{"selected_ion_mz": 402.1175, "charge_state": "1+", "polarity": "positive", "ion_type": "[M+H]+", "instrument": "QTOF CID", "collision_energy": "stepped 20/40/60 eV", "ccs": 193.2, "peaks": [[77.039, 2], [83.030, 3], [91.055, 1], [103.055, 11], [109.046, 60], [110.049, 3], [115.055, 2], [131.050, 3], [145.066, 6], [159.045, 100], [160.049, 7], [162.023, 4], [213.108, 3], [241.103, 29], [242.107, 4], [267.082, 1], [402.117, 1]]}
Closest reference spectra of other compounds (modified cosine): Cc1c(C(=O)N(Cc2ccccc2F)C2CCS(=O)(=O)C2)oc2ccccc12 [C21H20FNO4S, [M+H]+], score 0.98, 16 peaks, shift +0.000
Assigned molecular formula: C21H20FNO4S
What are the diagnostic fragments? 109.046 = fluorobenzyl
Write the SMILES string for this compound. Cc1c(C(=O)N(Cc2cccc(F)c2)C2CCS(=O)(=O)C2)oc2ccccc12
What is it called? N-(1,1-dioxo-1lambda6-thiolan-3-yl)-N-[(3-fluorophenyl)methyl]-3-methyl-1-benzofuran-2-carboxamide
